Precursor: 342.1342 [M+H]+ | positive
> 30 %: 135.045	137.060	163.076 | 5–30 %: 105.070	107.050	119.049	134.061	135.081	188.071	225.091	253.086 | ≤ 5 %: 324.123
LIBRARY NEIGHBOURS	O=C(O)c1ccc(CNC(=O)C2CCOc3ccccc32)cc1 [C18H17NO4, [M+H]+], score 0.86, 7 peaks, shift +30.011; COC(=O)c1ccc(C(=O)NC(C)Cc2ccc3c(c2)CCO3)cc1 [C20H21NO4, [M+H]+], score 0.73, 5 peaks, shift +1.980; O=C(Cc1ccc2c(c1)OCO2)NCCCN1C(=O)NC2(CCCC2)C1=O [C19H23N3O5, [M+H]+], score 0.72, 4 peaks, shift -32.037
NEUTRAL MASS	341.1263
FORMULA	C19H19NO5
SMILES	COc1ccc2c(c1)OCC(C(=O)NCc1cccc(C(=O)O)c1)C2
INSTRUMENT	Bruker timsTOF Pro 2
COLLISION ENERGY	40 eV
CCS	180.9
